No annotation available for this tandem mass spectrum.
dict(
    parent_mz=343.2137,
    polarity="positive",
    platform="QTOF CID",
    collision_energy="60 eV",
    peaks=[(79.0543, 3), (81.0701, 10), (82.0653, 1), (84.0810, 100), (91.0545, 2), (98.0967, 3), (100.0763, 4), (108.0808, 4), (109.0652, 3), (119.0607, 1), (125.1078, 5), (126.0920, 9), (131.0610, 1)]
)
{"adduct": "[M+H]+", "formula": "C19H26N4O2", "name": "2-(1-acetylpiperidin-2-yl)-N-[3-(1H-1,3-benzodiazol-1-yl)propyl]acetamide", "smiles": "n1cn(CCCNC(=O)CC2CCCCN2C(C)=O)c2ccccc12"}
